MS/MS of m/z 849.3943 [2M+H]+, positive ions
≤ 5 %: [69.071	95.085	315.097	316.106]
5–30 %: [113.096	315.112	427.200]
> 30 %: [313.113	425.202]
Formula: C23H28N4O2S
Precursor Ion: C46H57N8O4S2+
Rdbe: 12
Smiles: CC(Sc1nc2nn(-c3ccccc3)c(=O)c-2c2n1CCCCC2)C1CCOCC1
Name: 8-{[1-(oxan-4-yl)ethyl]sulfanyl}-4-phenyl-4,5,7,9-tetraazatricyclo[7.5.0.0,2,6]tetradeca-1,5,7-trien-3-one
Instrument: Bruker timsTOF Pro 2
Collision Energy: 60 eV
Ccs: 275.9
